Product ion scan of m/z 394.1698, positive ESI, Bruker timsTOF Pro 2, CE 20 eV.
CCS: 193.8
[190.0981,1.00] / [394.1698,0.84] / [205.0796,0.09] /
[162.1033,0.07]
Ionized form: [M+H]+. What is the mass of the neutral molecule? 393.1623. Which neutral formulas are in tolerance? C21H23N5OS (+0.5 ppm), C11H29FN5O5PS (+3.6 ppm), C17H26ClF6N (-8.3 ppm); 102 CHNOPSFCl formulas within 10 ppm. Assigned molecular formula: C21H23N5OS. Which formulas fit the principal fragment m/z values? 205.0796 C11H13N2S+; 190.0981 C10H12N3O+; 162.1033 C9H12N3+. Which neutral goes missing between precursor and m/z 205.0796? C10H11N3O. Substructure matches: amide, benzene ring, piperidine, thiazole. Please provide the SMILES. Cc1ccccc1Cc1cnc(NC(=O)C2CCCN(c3cnccn3)C2)s1.
